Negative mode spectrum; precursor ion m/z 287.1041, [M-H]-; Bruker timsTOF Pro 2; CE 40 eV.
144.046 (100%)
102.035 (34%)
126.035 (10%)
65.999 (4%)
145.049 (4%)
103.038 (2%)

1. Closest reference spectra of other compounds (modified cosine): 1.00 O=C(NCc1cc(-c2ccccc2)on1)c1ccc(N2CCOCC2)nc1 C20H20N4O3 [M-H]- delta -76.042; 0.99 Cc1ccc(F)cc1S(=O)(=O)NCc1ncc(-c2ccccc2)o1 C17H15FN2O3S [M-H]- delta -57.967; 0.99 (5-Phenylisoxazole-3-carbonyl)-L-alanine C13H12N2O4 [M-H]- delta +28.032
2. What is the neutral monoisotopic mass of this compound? 288.1110
3. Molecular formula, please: C15H16N2O4
4. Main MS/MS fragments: 144.046 C9H6NO-; 126.035 C9H4N-; 65.999 C3NO-
5. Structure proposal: CC(C)C(NC(=O)c1cc(-c2ccccc2)on1)C(=O)O
